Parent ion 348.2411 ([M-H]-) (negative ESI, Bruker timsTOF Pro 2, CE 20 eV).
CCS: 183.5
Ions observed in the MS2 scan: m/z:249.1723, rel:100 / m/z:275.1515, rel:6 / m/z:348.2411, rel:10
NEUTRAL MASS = 349.2478
CANDIDATE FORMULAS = C15H32FN5O3 (-1.6 ppm), C18H31N5O2 (+1.7 ppm), C18H39NOS2 (+3.1 ppm), C23H31N3 (-9.8 ppm); 12 CHNOPSFCl formulas within 10 ppm
FORMULA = C18H31N5O2
PRECURSOR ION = C18H30N5O2-
SMILES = CCc1nc(C(=O)N2CCCC(C(C)NC(=O)NC(C)(C)C)C2)c[nH]1
